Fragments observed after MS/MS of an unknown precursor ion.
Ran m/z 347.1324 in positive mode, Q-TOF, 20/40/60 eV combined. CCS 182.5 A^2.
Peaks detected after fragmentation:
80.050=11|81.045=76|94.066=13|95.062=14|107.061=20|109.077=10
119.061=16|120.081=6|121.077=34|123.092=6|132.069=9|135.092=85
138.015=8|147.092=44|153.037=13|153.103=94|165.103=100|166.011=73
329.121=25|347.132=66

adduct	[M+H]+
formula	C17H16F2N4O2
smiles	N#Cc1cc(F)c(C(=O)NCC2CCCOC2c2ccn[nH]2)c(F)c1
